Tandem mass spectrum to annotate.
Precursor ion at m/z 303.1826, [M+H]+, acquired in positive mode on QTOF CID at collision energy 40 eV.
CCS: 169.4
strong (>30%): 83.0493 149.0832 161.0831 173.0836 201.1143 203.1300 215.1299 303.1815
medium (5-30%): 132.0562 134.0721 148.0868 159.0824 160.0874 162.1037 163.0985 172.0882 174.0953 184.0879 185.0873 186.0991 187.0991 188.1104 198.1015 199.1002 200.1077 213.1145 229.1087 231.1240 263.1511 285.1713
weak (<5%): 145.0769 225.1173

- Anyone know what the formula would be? C16H22N4O2
- Functional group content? aniline nitrogen, nitrile, morpholine
- Compound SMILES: Cc1nnc(N2CC(C)(C)OC3(CCOC3)C2)c(C#N)c1C
